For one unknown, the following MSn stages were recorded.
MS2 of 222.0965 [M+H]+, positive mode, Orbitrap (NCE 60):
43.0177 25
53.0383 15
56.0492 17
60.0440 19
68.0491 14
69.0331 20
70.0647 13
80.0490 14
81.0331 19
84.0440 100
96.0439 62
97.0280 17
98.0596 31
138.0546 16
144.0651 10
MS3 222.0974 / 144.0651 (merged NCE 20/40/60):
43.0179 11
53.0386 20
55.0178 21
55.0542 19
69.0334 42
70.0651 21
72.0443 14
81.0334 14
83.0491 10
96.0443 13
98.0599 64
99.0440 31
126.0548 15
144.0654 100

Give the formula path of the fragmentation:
C8H16NO6+, minus C2H6O3 gives C6H10NO3+
Determine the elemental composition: C8H15NO6. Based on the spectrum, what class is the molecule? Organic oxygen compounds / Organooxygen compounds. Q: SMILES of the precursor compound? CC(=O)NC(C=O)C(O)C(O)C(O)CO. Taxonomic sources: Phaseolus vulgaris, Homo sapiens.
